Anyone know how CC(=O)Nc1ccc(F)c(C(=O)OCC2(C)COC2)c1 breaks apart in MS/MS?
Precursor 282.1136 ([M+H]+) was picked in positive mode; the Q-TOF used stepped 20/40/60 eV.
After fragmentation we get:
83.029;22.1
85.065;4.9
90.034;3.8
110.040;28.7
111.024;7.7
138.035;8.1
139.019;3.6
152.051;6.2
180.046;100.0
198.057;8.4
282.114;21.4
CCS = 162.7
